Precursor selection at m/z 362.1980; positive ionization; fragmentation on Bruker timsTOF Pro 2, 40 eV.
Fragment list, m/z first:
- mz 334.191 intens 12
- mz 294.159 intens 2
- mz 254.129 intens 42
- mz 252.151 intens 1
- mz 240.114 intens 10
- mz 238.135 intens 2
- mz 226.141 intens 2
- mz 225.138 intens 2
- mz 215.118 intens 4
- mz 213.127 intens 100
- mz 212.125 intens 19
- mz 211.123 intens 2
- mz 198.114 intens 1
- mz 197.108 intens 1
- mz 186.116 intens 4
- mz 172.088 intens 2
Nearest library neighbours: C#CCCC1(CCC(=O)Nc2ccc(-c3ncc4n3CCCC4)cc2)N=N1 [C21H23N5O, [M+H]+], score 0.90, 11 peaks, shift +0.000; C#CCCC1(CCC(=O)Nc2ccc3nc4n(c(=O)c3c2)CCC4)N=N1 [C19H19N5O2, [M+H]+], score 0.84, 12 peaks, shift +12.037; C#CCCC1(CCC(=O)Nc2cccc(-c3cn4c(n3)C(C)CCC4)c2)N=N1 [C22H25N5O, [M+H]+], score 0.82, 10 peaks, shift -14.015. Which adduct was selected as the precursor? [M+H]+. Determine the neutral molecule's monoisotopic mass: 361.1903. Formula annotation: C21H23N5O. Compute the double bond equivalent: 13. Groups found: amide; benzene ring; imidazole; alkyne. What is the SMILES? C#CCCC1(CCC(=O)Nc2ccc(-c3cn4c(n3)CCCC4)cc2)N=N1.
